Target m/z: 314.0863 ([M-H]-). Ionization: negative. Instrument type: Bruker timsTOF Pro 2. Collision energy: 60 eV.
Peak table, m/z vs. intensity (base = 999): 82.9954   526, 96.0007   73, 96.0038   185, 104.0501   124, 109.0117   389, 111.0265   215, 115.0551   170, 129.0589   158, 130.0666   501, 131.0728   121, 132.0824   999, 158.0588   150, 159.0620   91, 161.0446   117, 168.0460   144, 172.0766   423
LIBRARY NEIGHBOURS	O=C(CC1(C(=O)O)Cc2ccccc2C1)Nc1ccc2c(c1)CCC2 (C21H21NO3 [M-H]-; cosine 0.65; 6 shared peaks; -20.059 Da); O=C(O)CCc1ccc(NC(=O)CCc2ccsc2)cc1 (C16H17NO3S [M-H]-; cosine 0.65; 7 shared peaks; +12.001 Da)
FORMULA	C17H17NO3S
GROUPS	carboxylic acid; amide; benzene ring; thiophene
NAME	rac-(1R,2R)-2-{4-[3-(thiophen-2-yl)propanamido]phenyl}cyclopropane-1-carboxylic acid
SMILES	O=C(CCc1cccs1)Nc1ccc(C2CC2C(=O)O)cc1
